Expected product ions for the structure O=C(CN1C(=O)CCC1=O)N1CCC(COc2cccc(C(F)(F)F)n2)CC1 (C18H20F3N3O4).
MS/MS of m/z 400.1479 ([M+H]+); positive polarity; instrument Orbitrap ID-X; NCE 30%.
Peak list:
w ≤ 5 %: [81.0694 [C6H9+]	257.0889]
m 5–30 %: [112.0389 [C5H6NO2+]	140.0338 [C6H6NO3+]	237.1233 [C12H17N2O3+]]
s > 30 %: [98.0960 [C6H12N+]]
